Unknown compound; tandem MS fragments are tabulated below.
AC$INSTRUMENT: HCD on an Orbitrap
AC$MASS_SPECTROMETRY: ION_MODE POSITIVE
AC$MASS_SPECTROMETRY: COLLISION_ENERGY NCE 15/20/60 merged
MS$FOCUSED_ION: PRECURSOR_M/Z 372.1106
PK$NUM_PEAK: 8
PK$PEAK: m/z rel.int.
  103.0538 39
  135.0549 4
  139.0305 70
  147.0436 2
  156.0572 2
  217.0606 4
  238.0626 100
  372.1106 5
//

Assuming [M+H]+, what neutral mass results? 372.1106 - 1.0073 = 371.1033 Da.
formula_candidates=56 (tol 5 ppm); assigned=C19H18ClN3O3; error=-0.9 ppm; rdbe=12
Subformula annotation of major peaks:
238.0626 C12H13ClNO2+, loss of C7H6N2O
217.0606 C11H9N2O3+, loss of C8H10ClN
139.0305 C8H8Cl+, loss of C11H11N3O3
135.0549 C7H7N2O+, loss of C12H12ClNO2
103.0538 C8H7+, loss of C11H12ClN3O3
Annotation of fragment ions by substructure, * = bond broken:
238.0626 *C(=O)CCC(=O)NCCc1ccc(Cl)cc1
217.0606 *C(=O)CCC(=O)Nc1noc2ccccc12
139.0305 *CCc1ccc(Cl)cc1
135.0549 *Nc1noc2ccccc12
The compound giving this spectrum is N-(1,2-BENZOXAZOL-3-YL)-N'-[2-(4-CHLOROPHENYL)ETHYL]BUTANEDIAMIDE, C19H18ClN3O3, SMILES O=C(CCC(=O)Nc1noc2ccccc12)NCCc1ccc(Cl)cc1.
What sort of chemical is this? Organoheterocyclic compounds / Benzisoxazoles
